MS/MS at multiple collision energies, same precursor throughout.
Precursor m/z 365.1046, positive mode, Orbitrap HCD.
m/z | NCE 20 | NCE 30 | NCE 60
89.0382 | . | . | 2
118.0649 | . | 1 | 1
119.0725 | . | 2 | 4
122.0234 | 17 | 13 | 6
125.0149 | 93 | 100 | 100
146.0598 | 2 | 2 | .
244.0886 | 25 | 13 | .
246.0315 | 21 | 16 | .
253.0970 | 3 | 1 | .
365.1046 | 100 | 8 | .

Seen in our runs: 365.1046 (C21H18ClN2O2+) tops the low-energy scan, 125.0149 (C7H6Cl+) tops the high-energy scan.
1. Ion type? [M+H]+
2. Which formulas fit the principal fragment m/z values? 246.0315 C13H9ClNO2+, 125.0149 C7H6Cl+, 122.0234 C6H4NO2+
3. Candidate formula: C21H17ClN2O2
4. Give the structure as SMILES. O=C(c1ccc(=O)n(Cc2ccccc2Cl)c1)N1CCc2ccccc21
